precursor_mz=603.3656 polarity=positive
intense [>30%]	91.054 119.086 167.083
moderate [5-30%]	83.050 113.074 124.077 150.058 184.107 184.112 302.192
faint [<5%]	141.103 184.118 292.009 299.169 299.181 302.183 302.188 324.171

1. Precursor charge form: [2M+H]+
2. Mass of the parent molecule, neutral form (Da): 301.1790
3. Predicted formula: C17H23N3O2
4. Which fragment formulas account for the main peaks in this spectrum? 167.083 C8H11N2O2+, 150.058 C8H8NO2+, 141.103 C7H13N2O+, 124.077 C7H10NO+, 119.086 C9H11+, 113.074 C5H9N2O+, 91.054 C7H7+, 83.050 C5H7O+
5. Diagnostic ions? 91.054 = benzyl/tropylium
6. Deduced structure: CCC(NC(=O)N1CCC2(CNC(=O)C2)C1)c1ccccc1
7. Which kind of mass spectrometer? Bruker timsTOF Pro 2
8. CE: 60 eV
9. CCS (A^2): 236.9
